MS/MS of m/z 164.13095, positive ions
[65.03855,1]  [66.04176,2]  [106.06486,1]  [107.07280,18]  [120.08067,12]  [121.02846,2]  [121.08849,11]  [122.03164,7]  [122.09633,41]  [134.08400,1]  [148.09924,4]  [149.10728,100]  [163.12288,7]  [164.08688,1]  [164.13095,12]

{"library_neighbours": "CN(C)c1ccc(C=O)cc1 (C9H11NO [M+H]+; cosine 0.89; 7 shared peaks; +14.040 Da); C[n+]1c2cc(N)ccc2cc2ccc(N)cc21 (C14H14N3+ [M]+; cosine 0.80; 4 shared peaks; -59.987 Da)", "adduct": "[M]+", "formula": "C10H16N2", "neutral_losses": "CH3 (a methyl radical) to 149.10728", "class": "Organonitrogen compounds / Amines", "smiles": "CN(C)c1ccc(N(C)C)cc1", "instrument": "Orbitrap ID-X", "collision_energy": "NCE 45%"}
